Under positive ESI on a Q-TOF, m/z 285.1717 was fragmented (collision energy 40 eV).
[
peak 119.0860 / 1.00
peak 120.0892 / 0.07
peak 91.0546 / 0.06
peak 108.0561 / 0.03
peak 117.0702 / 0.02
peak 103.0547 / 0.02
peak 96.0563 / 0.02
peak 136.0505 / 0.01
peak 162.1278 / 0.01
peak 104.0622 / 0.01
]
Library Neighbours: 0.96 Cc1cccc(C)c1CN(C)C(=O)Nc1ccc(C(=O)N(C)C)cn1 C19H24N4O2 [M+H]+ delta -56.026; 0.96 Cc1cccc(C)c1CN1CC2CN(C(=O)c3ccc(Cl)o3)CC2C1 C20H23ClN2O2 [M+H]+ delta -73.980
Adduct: [M+H]+
Candidate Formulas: C16H20N4O (+2.5 ppm), C16H28S2 (+4.2 ppm), C8H24N6O3S (+4.8 ppm); 16 CHNOPSFCl formulas within 10 ppm
Formula: C16H20N4O
Precursor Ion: C16H21N4O+
Diagnostic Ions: 91.0546 = benzyl/tropylium
Rdbe: 9
Smiles: Cc1cc(C)cc(CN(C)CC(=O)Nc2cccnn2)c1
